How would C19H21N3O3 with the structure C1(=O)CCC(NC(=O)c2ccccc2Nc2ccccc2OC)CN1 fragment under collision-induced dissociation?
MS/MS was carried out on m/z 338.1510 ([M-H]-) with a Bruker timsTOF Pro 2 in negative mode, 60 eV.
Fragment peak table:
DOMINANT: 184.0771 [C12H10NO-]; 182.0615 [C12H8NO-] | INTERMEDIATE: 210.0555 [C13H8NO2-]; 209.0723 [C13H9N2O-]; 181.0532 [C12H7NO-]; 166.0662 [C12H8N-]; 154.0665 [C11H8N-]; 134.0252; 107.0377 [C6H5NO-] | MINOR: 251.0825 [C15H11N2O2-]; 207.0566 [C13H7N2O-]; 159.0561 [C9H7N2O-]
